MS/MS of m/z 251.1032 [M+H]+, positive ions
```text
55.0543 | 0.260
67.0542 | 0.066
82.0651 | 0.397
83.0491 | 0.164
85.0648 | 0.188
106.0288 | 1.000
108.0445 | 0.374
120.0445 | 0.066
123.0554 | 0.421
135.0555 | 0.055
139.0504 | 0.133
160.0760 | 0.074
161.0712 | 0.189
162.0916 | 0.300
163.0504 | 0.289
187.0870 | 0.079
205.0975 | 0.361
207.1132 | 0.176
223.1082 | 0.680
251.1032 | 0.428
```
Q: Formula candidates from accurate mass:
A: C12H14N2O4 (+2.3 ppm), C13H10N6 (-3.1 ppm), C10H19O5P (-4.3 ppm); 7 CHNOPSFCl formulas within 5 ppm
Q: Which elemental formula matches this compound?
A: C12H14N2O4
Q: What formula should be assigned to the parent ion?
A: C12H15N2O4+
Q: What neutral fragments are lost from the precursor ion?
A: CO (carbon monoxide) to 223.1082, CH2O2 (formic acid (or H2O + CO)) to 205.0975
Q: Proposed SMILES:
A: O=C(NCC1CCCO1)c1ccnc(C(=O)O)c1
Q: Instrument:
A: Orbitrap ID-X
Q: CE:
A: NCE 30%
